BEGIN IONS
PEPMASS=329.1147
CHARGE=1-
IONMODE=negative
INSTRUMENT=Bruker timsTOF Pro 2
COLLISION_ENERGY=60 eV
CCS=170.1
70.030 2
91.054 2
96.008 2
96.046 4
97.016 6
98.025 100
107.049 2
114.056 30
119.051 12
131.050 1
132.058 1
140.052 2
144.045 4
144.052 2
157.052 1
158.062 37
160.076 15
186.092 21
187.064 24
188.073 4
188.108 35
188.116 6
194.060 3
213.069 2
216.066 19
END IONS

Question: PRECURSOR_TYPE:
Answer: [M-H]-
Question: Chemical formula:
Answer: C17H18N2O5
Question: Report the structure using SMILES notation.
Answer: O=C1CC(Cc2ccc(C(=O)N3CCCC3C(=O)O)cc2)C(=O)N1
Question: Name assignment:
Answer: 1-{4-[(2,5-dioxopyrrolidin-3-yl)methyl]benzoyl}pyrrolidine-2-carboxylic acid
